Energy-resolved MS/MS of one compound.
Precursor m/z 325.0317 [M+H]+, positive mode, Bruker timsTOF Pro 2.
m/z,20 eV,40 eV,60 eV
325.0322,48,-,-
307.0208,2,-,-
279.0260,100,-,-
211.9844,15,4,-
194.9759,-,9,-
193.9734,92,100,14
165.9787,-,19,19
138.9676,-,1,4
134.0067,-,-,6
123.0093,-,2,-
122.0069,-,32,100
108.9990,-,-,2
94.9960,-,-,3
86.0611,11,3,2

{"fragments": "279.0260 C12H11N2O2S2+; 193.9734 C8H4NOS2+; 165.9787 C7H4NS2+; 86.0611 C4H8NO+", "formula": "C13H12N2O4S2", "smiles": "O=C(O)C1COCCN1C(=O)c1csc(-c2cccs2)n1"}
